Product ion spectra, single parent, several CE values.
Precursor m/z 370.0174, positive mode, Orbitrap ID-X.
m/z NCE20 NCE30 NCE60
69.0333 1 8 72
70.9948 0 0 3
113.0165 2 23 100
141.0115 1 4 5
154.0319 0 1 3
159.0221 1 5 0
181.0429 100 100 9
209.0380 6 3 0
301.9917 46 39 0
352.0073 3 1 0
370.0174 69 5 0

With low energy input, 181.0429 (C8H9N2OS+) is the prominent product ion; with high energy input, 113.0165 (C4H5N2S+) is.
{"adduct": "[M+H]+", "formula": "C15H13Cl2N3O2S", "smiles": "O=C(Cc1csc(NC(=O)C2CC2)n1)Nc1ccc(Cl)c(Cl)c1", "name": "N-(4-{[(3,4-dichlorophenyl)carbamoyl]methyl}-1,3-thiazol-2-yl)cyclopropanecarboxamide"}
